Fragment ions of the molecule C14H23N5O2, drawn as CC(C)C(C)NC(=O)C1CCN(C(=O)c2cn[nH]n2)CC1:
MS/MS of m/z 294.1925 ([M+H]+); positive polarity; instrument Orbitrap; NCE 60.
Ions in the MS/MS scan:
Intense (>30%):
82.0648	84.0804	96.0189
Moderate (5-30%):
43.0541	70.0284	71.0852	80.0491	94.0648	111.0913	125.0455
Faint (<5%):
67.0540	112.0753
